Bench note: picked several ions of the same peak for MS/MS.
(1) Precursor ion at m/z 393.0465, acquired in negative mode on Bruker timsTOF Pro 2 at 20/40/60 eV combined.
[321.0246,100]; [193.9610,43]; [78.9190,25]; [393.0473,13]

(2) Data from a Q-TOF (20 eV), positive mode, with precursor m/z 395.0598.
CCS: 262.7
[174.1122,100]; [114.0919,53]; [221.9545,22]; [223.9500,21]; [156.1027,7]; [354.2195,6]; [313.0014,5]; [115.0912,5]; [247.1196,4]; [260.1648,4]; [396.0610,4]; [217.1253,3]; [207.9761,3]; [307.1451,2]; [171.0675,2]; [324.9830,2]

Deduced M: 394.0538 from 393.0465 as [M-H]-, 394.0525 from 395.0598 as [M+H]+.
{"formula": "C17H19BrN2O4", "fragments": "from the [M+H]+ precursor, 313.0014 C15H10BrN2O+, 221.9545 C9H5BrNO+, 174.1122 C8H16NO3+, 156.1027 C8H14NO2+, 114.0919 C6H12NO+", "smiles": "O=C(O)CCN(C(=O)c1cc2cc(Br)ccc2[nH]1)C1CCOCC1"}
